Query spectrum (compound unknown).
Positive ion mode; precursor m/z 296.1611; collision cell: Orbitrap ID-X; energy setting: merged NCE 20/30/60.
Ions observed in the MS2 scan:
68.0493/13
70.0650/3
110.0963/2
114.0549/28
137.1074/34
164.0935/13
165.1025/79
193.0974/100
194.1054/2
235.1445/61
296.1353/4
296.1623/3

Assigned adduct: [M+H]+. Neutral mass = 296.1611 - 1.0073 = 295.1538 Da.
11 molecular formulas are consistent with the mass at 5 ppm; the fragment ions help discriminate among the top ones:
C14H21N3O4 +2.1 ppm, 96%
C15H17N7 -2.4 ppm, 19%
C9H22ClN7O2 +5.0 ppm, 62%
On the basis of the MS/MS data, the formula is C14H21N3O4 (+2.1 ppm; 6 rings and double bonds).
The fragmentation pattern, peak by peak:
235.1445 C13H19N2O2+, loss of CH3NO2
193.0974 C10H13N2O2+, loss of C4H9NO2
165.1025 C9H13N2O+, loss of C5H9NO3
137.1074 C8H13N2+, loss of C6H9NO4
114.0549 C5H8NO2+, loss of C9H14N2O2
70.0650 C4H8N+, loss of C10H14N2O4; pyrrolinium (proline/pyrrolidine immonium)
68.0493 C4H6N+, loss of C10H16N2O4
Bond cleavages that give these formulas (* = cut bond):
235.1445 *C(C)CC12CCCN1C(=O)C1CCCN1C2=O
193.0974 *C12CCCN1C(=O)C1CCCN1C2=O
70.0650 *C1CCCN1*
68.0493 *C1CCCN1*
Record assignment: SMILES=CC(CC12CCCN1C(=O)C1CCCN1C2=O)OC(N)=O; formula=C14H21N3O4
To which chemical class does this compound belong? Amino acids, peptides, and analogues
